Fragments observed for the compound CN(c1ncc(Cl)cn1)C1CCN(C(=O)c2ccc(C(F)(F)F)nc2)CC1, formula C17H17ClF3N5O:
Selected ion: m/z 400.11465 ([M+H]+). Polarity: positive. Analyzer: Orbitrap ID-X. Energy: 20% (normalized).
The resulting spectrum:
m/z: 91.05405 | I: 2.5
m/z: 144.03209 | I: 10.9
m/z: 156.03203 | I: 5.3
m/z: 174.01614 | I: 13.6
m/z: 257.08954 | I: 100.0
m/z: 400.11420 | I: 28.4
